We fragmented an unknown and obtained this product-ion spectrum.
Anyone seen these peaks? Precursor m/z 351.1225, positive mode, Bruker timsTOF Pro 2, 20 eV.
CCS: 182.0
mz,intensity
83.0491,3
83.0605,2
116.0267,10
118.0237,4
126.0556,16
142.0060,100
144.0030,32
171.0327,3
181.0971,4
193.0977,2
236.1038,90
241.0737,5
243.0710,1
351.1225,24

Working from [M+H]+: M = 351.1225 - 1.0073 = 350.1152 Da.
There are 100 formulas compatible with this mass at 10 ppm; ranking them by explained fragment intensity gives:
C11H16F2N6O5 +0.6 ppm, 100%
C16H19ClN4O3 +1.9 ppm, 100%
C15H19N4O4P +2.4 ppm, 100%
C14H18N6O3S -2.5 ppm, 100%
Equally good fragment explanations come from C16H19ClN4O3 and C11H16F2N6O5. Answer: C16H19ClN4O3, with +1.9 ppm error and RDBE 9.
Interpreting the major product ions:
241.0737 C11H14ClN2O2+, loss of C5H6N2O
236.1038 C11H14N3O3+, loss of C5H6ClN
181.0971 C9H13N2O2+, loss of C7H7ClN2O
171.0327 C7H8ClN2O+, loss of C9H12N2O2
142.0060 C6H5ClNO+, loss of C10H15N3O2
126.0556 C6H8NO2+, loss of C10H12ClN3O
116.0267 C5H7ClN+, loss of C11H13N3O3
Which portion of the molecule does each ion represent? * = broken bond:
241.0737 *C1OCCC1CNC(=O)c1cc(Cl)cn1C
236.1038 *C(=O)NCC1CCOC1c1nc(C2CC2)no1
181.0971 *C1CCOC1c1nc(C2CC2)no1
171.0327 *CNC(=O)c1cc(Cl)cn1C
Identified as Cn1cc(Cl)cc1C(=O)NCC1CCOC1c1nc(C2CC2)no1 (molecular formula C16H19ClN4O3).
Without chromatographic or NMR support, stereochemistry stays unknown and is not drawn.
